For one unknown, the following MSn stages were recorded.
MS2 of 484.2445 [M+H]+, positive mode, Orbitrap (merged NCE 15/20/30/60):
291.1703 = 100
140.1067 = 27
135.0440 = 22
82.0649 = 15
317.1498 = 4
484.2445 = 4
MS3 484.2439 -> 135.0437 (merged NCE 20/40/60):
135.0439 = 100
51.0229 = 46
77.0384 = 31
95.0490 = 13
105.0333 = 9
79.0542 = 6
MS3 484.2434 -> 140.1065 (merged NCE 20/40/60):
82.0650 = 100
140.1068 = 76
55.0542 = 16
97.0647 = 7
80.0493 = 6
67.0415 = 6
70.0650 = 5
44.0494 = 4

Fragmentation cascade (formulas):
C26H34N3O6+ -(C18H27N3O4)-> C8H7O2+
C26H34N3O6+ -(C18H20N2O5)-> C8H14NO+
Q: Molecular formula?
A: C26H33N3O6
Q: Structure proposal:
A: CCOC(=O)c1c(C)[nH]c(C(=O)N2CCC(C(C)C(=O)NCc3ccc4c(c3)OCO4)CC2)c1C
